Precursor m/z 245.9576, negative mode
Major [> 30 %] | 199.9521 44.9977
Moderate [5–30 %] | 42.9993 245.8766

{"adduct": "[M+HCOO]-", "neutral_mass": "200.9597", "formula": "C5H5BBrNO2", "fragments": "199.9521 C5H4BBrNO2-, 42.9993 BO2-", "groups": "pyridine; aryl bromide", "smiles": "OB(O)c1ccc(Br)nc1", "instrument": "Orbitrap ID-X", "collision_energy": "20% (normalized)"}
